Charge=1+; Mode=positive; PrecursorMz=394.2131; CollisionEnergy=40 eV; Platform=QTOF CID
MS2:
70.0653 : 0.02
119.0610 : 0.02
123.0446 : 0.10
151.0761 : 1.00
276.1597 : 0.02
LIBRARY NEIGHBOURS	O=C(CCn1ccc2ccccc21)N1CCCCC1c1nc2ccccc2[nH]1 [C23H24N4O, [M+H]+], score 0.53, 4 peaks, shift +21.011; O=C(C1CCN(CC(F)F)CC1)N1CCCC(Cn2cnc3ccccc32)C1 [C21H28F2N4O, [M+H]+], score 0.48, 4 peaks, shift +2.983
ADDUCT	[M+H]+
FORMULA	C23H27N3O3
DIAGNOSTIC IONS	70.0653 = pyrrolinium (proline/pyrrolidine immonium)
SMILES	CCOc1cc(CN2CCCC2c2nc3ccccc3[nH]2)ccc1OC(=O)CC
NAME	4-{[2-(1H-1,3-benzodiazol-2-yl)pyrrolidin-1-yl]methyl}-2-ethoxyphenyl propanoate
